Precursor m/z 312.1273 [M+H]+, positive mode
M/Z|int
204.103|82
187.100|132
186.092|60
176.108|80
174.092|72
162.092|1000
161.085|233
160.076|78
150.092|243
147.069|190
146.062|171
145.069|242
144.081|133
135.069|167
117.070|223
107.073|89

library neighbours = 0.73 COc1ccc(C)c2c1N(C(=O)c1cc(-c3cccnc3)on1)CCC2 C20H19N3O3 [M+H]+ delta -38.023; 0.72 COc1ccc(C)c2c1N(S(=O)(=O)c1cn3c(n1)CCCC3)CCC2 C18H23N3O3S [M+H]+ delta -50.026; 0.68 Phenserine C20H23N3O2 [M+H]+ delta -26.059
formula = C15H21NO4S
rdbe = 6
groups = amide; sulfone; methoxy; benzene ring
smiles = COc1ccc(C)c2c1N(C(=O)C(C)S(C)(=O)=O)CCC2
instrument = Bruker timsTOF Pro 2
collision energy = 60 eV
ccs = 163.5
